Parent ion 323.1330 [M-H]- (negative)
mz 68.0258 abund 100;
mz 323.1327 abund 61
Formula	C15H18F2N4O2
Precursor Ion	C15H17F2N4O2-
Fragments	68.0258 C2H2N3-
Smiles	CC(Cn1cncn1)NC(=O)CCc1ccc(OC(F)F)cc1
Instrument	Bruker timsTOF Pro 2
Collision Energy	20 eV
Ccs	169.2
